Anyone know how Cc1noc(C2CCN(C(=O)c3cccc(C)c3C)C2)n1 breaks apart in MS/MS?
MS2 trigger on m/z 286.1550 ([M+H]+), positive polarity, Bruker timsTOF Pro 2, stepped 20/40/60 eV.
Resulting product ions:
dominant [> 30 %]	133.066 [C9H9O+]	105.070 [C8H9+]
intermediate [5–30 %]	103.055 [C8H7+]	79.054	77.039 [C6H5+]
minor [≤ 5 %]	286.155 [C16H20N3O2+]
Ion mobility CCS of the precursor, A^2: 167.3
